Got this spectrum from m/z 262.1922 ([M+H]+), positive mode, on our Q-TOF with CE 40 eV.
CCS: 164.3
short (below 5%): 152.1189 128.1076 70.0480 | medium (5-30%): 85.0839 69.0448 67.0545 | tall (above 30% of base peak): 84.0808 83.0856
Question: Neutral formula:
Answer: C15H23N3O
Question: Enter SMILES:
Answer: O=C(NC1CCCC1n1ccnc1)C1CCCCC1
